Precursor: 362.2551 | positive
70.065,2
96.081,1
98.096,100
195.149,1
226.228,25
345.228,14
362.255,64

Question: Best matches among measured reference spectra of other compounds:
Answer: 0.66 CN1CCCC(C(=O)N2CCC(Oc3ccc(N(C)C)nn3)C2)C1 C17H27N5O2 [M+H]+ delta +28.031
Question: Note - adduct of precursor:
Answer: [M+H]+
Question: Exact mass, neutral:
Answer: 361.2478
Question: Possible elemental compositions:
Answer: C19H31N5O2 (+0.1 ppm), C19H39NOS2 (+1.4 ppm), C14H32ClN9 (+2.5 ppm), C18H35NO6 (+3.8 ppm), C17H36N3O3P (-4.4 ppm); 8 CHNOPSFCl formulas within 5 ppm
Question: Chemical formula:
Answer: C19H31N5O2
Question: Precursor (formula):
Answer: C19H32N5O2+
Question: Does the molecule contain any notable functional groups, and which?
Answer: amide, tertiary amine, piperidine
Question: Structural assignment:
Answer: CN1CCC(N2CCC(CCNC(=O)c3ccc(C(N)=O)[nH]3)CC2)CC1
Question: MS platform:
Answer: Orbitrap ID-X
Question: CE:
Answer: 20% (normalized)
